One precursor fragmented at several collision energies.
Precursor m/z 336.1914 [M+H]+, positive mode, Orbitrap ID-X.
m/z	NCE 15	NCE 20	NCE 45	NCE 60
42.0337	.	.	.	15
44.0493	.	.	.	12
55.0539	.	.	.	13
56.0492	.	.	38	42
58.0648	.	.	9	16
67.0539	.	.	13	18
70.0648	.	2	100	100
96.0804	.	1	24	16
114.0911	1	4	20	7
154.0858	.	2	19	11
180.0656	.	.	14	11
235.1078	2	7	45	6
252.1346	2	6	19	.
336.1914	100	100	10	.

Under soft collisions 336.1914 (C17H26N3O4+) leads; under hard collisions 70.0648 (C4H8N+) leads.
- What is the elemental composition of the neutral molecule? C17H25N3O4
- Enter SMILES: C1C(NC(=O)Nc2cc(OC)cc(OC)c2)CN1C1CCOCC1
